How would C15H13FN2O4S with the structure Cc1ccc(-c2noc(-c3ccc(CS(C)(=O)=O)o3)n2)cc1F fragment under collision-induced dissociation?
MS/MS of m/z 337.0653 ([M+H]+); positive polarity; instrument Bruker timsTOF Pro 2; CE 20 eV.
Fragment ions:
97.0289 5
108.0209 11
187.0065 100
229.0775 16
257.0727 73
337.0646 2
CCS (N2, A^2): 177.3
